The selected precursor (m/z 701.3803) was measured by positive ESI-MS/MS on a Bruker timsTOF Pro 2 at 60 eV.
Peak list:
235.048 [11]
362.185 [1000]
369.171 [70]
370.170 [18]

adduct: [2M+Na]+
neutral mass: 339.1947
formula: C20H25N3O2
smiles: CC1CC1CN(C(=O)Cn1nc(-c2ccccc2)ccc1=O)C(C)C
